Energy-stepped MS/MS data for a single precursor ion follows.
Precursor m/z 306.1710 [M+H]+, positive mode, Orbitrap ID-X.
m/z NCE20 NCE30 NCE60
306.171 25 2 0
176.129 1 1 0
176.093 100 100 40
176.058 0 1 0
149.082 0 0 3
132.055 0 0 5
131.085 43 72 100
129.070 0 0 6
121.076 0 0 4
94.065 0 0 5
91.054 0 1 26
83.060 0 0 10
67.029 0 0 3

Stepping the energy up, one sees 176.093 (C8H10N5+) lose its lead to 131.085 (C10H11+).
Q: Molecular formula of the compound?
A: C18H19N5
Q: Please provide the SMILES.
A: Cc1cnn(-c2cc(NC3CCCc4ccccc43)ncn2)c1
Q: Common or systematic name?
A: 6-(4-methyl-1H-pyrazol-1-yl)-N-(1,2,3,4-tetrahydronaphthalen-1-yl)pyrimidin-4-amine
